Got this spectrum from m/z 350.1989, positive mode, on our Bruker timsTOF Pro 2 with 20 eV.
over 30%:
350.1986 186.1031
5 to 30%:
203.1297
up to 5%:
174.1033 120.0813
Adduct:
[M+H]+
Formulas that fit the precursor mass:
C20H23N5O (+3.9 ppm), C12H24F5N5O (+4.4 ppm), C16H28FNO6 (+4.5 ppm), C11H26F3N5O4 (-5.9 ppm); 27 CHNOPSFCl formulas within 10 ppm
Deduce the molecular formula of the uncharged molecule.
C20H23N5O
Fragment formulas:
203.1297 C11H15N4+, 186.1031 C11H12N3+, 120.0813 C8H10N+
Neutral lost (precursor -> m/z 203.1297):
C9H9NO
Structure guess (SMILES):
n1cc(CNC(=O)C(N)Cc2ccccc2)ccc1-n1nc(C)cc1C
Name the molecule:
2-amino-N-{[6-(3,5-dimethyl-1H-pyrazol-1-yl)pyridin-3-yl]methyl}-3-phenylpropanamide
